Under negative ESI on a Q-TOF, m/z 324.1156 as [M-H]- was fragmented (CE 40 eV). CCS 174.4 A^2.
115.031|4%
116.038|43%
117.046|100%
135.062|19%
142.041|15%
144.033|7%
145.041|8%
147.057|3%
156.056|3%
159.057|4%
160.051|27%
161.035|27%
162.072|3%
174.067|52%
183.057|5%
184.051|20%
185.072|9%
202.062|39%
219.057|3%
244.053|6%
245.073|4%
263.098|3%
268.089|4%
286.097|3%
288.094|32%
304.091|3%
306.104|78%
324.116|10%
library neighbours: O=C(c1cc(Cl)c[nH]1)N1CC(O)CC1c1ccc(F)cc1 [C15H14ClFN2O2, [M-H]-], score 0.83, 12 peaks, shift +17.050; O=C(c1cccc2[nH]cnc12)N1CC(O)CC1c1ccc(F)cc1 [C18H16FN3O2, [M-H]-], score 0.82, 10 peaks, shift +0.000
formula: C18H16FN3O2
smiles: O=C(c1cccc2[nH]cnc12)N1CC(O)CC1c1cccc(F)c1
